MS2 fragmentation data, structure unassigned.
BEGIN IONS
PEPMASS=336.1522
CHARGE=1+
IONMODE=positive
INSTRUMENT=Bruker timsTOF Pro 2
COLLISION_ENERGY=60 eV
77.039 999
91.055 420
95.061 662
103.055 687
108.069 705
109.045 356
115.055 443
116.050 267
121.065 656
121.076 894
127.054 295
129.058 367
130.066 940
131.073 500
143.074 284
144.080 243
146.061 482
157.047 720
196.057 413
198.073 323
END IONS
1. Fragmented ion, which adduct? [M+H]+
2. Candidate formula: C17H19F2N3O2
3. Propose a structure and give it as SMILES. Cc1ccc(CN2CCOC(c3cccc(OC(F)F)c3)C2)nn1
